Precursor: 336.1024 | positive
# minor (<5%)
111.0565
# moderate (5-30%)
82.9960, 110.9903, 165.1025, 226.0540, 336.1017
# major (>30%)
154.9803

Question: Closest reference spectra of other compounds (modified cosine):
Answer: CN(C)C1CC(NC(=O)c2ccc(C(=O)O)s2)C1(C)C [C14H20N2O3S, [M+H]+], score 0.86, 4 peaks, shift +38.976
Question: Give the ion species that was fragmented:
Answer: [M+H]+
Question: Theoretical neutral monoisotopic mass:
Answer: 335.0940
Question: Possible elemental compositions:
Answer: C16H13N7S (-0.6 ppm), C12H15F6NO3 (-1.5 ppm), C15H17N3O4S (+3.4 ppm), C10H18ClN7O2S (+6.0 ppm), C12H13N7O5 (-8.0 ppm); 79 CHNOPSFCl formulas within 10 ppm
Question: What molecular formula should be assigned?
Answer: C15H17N3O4S
Question: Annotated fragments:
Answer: 226.0540 C10H12NO3S+; 165.1025 C9H13N2O+; 154.9803 C6H3O3S+; 110.9903 C5H3OS+; 82.9960 C4H3S+
Question: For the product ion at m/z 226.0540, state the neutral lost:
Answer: C5H6N2O
Question: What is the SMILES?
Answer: C(C)(C)C(NC(=O)c1ccc(C(=O)O)s1)c1nc(C2CC2)no1
Question: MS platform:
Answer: Bruker timsTOF Pro 2
Question: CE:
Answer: 20/40/60 eV combined
